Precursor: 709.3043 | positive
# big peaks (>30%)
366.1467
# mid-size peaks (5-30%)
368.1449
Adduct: [2M+Na]+
Neutral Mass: 343.1566
Formula: C15H25N3O4S
Instrument: Bruker timsTOF Pro 2
Collision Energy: 40 eV
Ccs: 272.9
